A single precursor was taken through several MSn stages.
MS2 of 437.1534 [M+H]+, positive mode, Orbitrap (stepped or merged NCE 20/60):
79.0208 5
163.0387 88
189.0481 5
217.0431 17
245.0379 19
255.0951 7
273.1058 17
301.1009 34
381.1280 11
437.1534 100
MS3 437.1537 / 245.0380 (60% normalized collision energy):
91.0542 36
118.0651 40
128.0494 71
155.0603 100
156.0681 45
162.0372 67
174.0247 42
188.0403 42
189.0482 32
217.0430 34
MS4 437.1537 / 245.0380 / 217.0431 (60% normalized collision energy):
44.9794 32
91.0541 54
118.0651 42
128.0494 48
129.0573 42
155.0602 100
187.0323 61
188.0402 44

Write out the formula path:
C24H25N2O4S+, minus C12H16O2 gives C12H9N2O2S+, minus CO gives C11H9N2OS+
FORMULA: C24H24N2O4S
SMILES: C1C(=O)c2c(nc3sc(C(=O)c4ccc5c(c4)OCCO5)c(N)c3c2CC)CC1(C)C
